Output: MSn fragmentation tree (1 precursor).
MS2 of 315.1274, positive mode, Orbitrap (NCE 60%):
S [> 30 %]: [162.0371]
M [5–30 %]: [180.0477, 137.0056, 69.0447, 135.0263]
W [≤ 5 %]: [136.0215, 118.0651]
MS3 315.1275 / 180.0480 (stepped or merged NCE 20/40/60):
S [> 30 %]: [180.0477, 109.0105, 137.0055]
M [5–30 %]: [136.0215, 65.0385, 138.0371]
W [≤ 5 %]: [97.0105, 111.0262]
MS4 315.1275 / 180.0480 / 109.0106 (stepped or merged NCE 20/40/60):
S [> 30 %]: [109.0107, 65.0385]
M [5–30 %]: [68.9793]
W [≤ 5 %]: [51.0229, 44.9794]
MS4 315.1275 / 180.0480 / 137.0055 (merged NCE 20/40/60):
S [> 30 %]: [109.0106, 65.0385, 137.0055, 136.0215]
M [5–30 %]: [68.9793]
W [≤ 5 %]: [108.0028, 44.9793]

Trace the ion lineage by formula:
C16H19N4OS+, minus C7H9N3 gives C9H10NOS+, minus C3H5NO gives C6H5S+
C16H19N4OS+, minus C7H9N3 gives C9H10NOS+, minus C2H5N gives C7H5OS+
Q: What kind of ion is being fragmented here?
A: [M+H]+
Q: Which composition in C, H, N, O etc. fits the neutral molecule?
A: C16H18N4OS
Q: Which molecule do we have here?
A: EiM08-39310
Q: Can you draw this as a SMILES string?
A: O=C(CC(c1ccsc1)n1cccc1)NCCn1ccnc1
